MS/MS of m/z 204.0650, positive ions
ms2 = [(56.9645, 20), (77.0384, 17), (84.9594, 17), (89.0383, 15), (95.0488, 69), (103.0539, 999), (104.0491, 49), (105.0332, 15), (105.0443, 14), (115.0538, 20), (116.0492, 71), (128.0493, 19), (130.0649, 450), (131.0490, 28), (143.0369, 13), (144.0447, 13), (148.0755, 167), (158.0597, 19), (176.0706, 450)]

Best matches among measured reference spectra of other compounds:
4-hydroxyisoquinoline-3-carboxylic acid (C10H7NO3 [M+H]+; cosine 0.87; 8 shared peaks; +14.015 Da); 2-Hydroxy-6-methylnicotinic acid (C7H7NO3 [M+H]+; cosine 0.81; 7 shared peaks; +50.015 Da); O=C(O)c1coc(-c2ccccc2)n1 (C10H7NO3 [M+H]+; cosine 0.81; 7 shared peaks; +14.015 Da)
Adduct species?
[M+H]+
Deduce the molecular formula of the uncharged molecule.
C11H9NO3
Interpreted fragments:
176.0706 C10H10NO2+, 130.0649 C9H8N+, 116.0492 C8H6N+
Neutral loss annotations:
CO (carbon monoxide) to 176.0706
Assigned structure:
Cc1ccc2[nH]c(C(=O)O)cc(=O)c2c1
MS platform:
Orbitrap ID-X
CE:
NCE 60%
